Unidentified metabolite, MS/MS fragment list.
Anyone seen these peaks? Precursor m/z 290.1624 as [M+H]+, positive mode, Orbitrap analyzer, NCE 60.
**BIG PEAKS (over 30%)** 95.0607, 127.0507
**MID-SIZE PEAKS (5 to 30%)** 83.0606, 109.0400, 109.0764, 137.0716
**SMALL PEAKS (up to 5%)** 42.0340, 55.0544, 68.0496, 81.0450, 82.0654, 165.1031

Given [M+H]+, one obtains M = 290.1624 - 1.0073 = 289.1551 Da.
We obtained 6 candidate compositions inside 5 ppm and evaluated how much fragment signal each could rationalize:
C11H20FN5O3 +0.4 ppm, 100%
C12H24N3O3P -1.4 ppm, 100%
C13H24ClN3O2 -2.0 ppm, 82%
C14H19N5O2 +4.3 ppm, 100%
Rather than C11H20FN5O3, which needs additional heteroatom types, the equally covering C14H19N5O2 is selected (+4.3 ppm, RDBE 8).
Candidate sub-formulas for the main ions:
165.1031 C9H13N2O+, loss of C5H7N3O
137.0716 C7H9N2O+, loss of C7H11N3O
109.0764 C6H9N2+, loss of C8H11N3O2
109.0400 C5H5N2O+, loss of C9H15N3O
95.0607 C5H7N2+, loss of C9H13N3O2
83.0606 C4H7N2+, loss of C10H13N3O2
42.0340 C2H4N+, loss of C12H16N4O2
Observed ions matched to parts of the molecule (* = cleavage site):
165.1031 *CC1(c2cnn(C)c2)CCCO1
137.0716 *n1cc(C2(*)CCCO2)cn1
109.0400 *C(=O)c1cn(C)cn1
Confirmed: Cn1cnc(C(=O)NCC2(c3cnn(C)c3)CCCO2)c1 (C14H19N5O2).
